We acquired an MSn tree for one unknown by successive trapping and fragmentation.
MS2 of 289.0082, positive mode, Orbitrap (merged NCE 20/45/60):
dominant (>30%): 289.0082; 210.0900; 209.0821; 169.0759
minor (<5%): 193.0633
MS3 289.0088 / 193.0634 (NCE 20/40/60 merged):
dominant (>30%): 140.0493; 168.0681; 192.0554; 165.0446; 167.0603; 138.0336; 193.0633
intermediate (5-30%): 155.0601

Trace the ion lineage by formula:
C12H10BrN4+, minus BrH3N gives C12H7N3+
What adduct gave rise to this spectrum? [M+H]+. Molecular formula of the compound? C12H9BrN4. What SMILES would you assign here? c1cc(Br)cc2c(-c3ccnc(N)n3)c[nH]c12. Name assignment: 4-(5-bromo-1H-indol-3-yl)pyrimidin-2-amine. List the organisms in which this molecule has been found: Aplidium meridianum.
